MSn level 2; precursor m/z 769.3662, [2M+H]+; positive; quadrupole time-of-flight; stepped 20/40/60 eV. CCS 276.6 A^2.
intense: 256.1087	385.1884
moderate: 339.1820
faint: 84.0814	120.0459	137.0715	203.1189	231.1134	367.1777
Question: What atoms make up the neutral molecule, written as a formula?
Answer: C20H24N4O4
Question: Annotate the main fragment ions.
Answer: 339.1820 C19H23N4O2+; 256.1087 C14H14N3O2+; 137.0715 C7H9N2O+
Question: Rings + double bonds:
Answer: 11
Question: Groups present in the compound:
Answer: carboxylic acid; amide; benzene ring; piperidine; pyrazole
Question: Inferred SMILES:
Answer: C1CCCN(C(=O)c2cccc(NC(=O)c3ccn(C(C)C)n3)c2)C1C(=O)O
